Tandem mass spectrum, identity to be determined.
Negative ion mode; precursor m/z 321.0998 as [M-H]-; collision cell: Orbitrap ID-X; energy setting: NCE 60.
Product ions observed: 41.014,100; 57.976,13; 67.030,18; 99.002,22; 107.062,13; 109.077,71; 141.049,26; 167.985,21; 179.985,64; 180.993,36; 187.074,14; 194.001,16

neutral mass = 322.1075
precursor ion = C12H16F3N4OS-
fragments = 194.001 C5H3F3N3S-, 179.985 C4HF3N3S-, 167.985 C3HF3N3S-, 109.077 C6H9N2-, 107.062 C6H7N2-
formula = C12H17F3N4OS
rdbe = 5
groups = amide, aniline nitrogen, piperidine, trifluoromethyl
smiles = O=C(NCCC)C1CCCN(c2nc(C(F)(F)F)ns2)C1
